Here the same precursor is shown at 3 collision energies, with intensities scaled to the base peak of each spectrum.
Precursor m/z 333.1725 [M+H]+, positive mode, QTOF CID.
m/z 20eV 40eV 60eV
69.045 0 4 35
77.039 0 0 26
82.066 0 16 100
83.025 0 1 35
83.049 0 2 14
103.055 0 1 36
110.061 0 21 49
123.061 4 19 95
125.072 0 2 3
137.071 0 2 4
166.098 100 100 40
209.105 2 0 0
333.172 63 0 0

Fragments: 123.061 C8H8F+, 83.049 C5H7O+, 82.066 C5H8N+, 77.039 C6H5+, 69.045 C3H5N2+
Formula: C17H21FN4O2
Smiles: c1(C2CCN(CC(=O)NCc3ccc(C)c(F)c3)C2)nc(C)no1
Name: N-[(3-fluoro-4-methylphenyl)methyl]-2-[3-(3-methyl-1,2,4-oxadiazol-5-yl)pyrrolidin-1-yl]acetamide
